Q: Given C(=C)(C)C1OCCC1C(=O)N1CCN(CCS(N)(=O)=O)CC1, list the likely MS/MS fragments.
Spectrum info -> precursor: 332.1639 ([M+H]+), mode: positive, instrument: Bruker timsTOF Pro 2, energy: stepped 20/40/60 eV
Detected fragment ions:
{"mz": [220.075, 332.164, 177.070, 139.076, 139.087, 262.122, 194.096, 192.080], "rel_int": [1.00, 0.67, 0.28, 0.25, 0.18, 0.14, 0.14, 0.13]}
Ion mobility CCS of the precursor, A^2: 181.9
